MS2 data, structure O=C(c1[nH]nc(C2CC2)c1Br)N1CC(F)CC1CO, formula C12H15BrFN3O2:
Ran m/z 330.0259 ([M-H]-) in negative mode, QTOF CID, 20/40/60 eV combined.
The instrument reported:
    78.9197 (int. 59) Br-
    117.9295 (int. 17)
    184.9719 (int. 58) C6H6BrN2-
    228.9626 (int. 10) C7H6BrN2O2-
    280.0089 (int. 4) C11H11BrN3O-
    310.0203 (int. 100) C12H13BrN3O2-
    330.0265 (int. 58) C12H14BrFN3O2-
